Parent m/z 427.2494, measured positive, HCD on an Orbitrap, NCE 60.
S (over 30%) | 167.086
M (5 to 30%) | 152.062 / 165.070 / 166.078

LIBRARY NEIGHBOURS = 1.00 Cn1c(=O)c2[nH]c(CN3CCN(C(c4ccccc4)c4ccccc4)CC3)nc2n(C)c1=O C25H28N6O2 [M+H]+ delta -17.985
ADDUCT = [M+H]+
FORMULA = C27H30N4O
FRAGMENTS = 167.086 C13H11+; 166.078 C13H10+; 165.070 C13H9+
SMILES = c1cccc(C(c2ccccc2)N2CCN(CCCn3c(=O)[nH]c4ccccc43)CC2)c1
NAME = oxatomide
